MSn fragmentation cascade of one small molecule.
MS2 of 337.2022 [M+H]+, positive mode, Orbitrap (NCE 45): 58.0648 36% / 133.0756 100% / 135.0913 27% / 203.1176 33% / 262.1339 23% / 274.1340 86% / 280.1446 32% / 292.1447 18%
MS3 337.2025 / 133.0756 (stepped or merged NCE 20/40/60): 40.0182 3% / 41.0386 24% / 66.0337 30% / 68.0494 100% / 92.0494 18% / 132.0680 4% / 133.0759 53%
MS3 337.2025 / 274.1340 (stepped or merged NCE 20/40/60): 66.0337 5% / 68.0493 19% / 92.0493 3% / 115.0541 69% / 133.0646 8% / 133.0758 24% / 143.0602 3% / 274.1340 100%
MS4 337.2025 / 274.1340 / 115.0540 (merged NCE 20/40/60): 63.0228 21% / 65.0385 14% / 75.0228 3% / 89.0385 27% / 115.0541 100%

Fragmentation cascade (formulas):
C20H25N4O+, minus C12H16N2O gives C8H9N2+
C20H25N4O+, minus C2H9NO gives C18H16N3+, minus C9H9N3 gives C9H7+
formula: C20H24N4O
smiles: CCN1CCc2c(cccc2NC(=O)c2cc(C)nc(C3CC3)n2)C1
